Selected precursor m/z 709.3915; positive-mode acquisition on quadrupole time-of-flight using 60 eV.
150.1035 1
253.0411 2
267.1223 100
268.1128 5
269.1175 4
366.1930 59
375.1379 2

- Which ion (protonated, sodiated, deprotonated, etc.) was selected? [2M+Na]+
- Mass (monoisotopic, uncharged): 343.2008
- Best-fit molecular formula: C18H25N5O2
- Looking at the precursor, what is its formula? C36H50N10NaO4+
- Peak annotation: 267.1223 C13H16N4NaO+
- Structural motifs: amide; urea; pyridine; piperidine; imidazole
- Report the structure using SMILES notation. CC(C)(C)NC(=O)N1CCC(NC(=O)c2cn3ccccc3n2)CC1
